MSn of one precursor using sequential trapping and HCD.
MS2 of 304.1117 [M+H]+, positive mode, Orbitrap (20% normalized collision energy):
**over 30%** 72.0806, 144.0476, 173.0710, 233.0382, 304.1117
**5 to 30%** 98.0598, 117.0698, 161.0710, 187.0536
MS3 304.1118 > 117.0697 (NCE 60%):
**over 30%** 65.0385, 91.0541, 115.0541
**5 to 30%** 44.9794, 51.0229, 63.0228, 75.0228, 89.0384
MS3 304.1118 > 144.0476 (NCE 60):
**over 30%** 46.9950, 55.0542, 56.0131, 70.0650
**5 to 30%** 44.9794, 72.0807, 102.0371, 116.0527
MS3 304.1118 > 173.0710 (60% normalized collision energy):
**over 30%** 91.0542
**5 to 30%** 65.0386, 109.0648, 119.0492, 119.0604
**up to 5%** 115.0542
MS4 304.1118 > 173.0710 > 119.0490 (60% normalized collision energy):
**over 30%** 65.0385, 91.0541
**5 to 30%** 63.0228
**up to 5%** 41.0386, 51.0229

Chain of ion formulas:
C15H18N3O2S+ -(C9H8N2O)-> C6H10NOS+
{"formula": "C15H17N3O2S", "smiles": "Cc1cccc(-c2nnc(SCC(=O)N3CCCC3)o2)c1"}
